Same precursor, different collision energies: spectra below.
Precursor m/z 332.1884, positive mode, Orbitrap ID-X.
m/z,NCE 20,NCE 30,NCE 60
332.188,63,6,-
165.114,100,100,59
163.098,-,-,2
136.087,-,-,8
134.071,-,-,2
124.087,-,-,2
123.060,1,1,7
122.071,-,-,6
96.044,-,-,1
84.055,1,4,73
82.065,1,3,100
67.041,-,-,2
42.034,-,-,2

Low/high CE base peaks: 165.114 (C8H13N4+) / 82.065 (C5H8N+).
{"adduct": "[M+H]+", "fragments": "165.114 C8H13N4+, 84.055 C3H6N3+, 82.065 C5H8N+", "formula": "C17H22FN5O", "smiles": "Cc1nc(C2CCN(CC(=O)NCc3ccc(C)c(F)c3)C2)n[nH]1"}
